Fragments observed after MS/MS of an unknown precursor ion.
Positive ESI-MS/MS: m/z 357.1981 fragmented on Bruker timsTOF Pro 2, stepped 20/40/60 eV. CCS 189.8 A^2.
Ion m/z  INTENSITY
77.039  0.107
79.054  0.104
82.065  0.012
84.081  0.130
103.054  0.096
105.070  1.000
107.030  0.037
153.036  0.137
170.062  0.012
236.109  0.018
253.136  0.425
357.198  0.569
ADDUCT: [M+H]+
NEUTRAL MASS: 356.1900
PRECURSOR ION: C21H26FN2O2+
DIAGNOSTIC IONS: 84.081 = tetrahydropyridinium (piperidine type), 77.039 = phenyl
FORMULA: C21H25FN2O2
GROUPS: amide, alcohol, tertiary amine, benzene ring, piperidine, aryl fluoride
SMILES: c1ccccc1C(C)N1CCC(NC(=O)c2ccc(CO)c(F)c2)CC1
